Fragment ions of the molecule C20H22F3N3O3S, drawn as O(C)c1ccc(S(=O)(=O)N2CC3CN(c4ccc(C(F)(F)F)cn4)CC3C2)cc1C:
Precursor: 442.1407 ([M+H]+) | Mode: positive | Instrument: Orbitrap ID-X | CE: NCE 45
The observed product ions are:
442.1410:27[C20H23F3N3O3S+] 422.1348:18[C20H22F2N3O3S+] 256.1058:4[C12H13F3N3+] 227.0794:5[C11H10F3N2+] 214.0714:5 213.0634:4[C10H8F3N2+] 189.0632:14[C8H8F3N2+] 185.0267:100[C8H9O3S+] 149.0708:74 139.0751:25 137.0595:46 109.0645:5[C7H9O+] 95.0726:6[C6H9N+] 94.0649:5[C6H8N+] 91.0540:15[C7H7+] 44.0494:10[C2H6N+]
